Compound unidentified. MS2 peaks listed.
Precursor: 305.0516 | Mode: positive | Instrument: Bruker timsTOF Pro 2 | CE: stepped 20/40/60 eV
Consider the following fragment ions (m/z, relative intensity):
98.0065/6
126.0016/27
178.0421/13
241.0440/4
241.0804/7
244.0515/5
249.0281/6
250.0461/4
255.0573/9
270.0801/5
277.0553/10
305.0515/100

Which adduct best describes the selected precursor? [M+H-CH3OH]+
Parent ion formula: C15H14ClN2OS+
Fragment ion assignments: 277.0553 C14H14ClN2S+, 255.0573 C14H11N2OS+, 241.0804 C14H13N2S+, 178.0421 C10H9ClN+, 126.0016 C5H4NOS+, 98.0065 C4H4NS+
State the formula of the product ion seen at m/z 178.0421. C10H9ClN+
Can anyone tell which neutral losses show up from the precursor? CO (carbon monoxide) to 277.0553
Which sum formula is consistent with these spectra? C16H17ClN2O2S
Detected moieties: amide, methoxy, benzene ring, thiazole, aryl chloride
Molecular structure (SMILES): COCc1ncsc1C(=O)N1CCCc2cc(Cl)cc(C)c21
